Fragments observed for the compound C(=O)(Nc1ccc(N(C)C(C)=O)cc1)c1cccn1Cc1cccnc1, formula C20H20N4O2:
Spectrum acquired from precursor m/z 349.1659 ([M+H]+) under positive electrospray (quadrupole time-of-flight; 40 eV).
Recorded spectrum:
# Tall (30-100%)
92.0498 122.0843 159.0921 185.0715
# Medium (5-30%)
121.0763 157.0765 164.0949 215.1059 307.1554
# Short (0-5%)
149.0715 191.0816 256.1447
